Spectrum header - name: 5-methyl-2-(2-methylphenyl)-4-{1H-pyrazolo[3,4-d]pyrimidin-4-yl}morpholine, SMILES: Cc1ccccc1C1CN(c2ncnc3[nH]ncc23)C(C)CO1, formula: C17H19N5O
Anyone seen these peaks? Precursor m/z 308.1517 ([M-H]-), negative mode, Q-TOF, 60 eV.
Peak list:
MZ,Intensity
158.0474,100
132.0314,97
133.0392,68
117.0208,61
172.0633,58
248.0937,58
144.0324,40
107.0368,33
92.0256,31
115.0551,26
90.0106,23
118.0281,21
CCS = 179.0
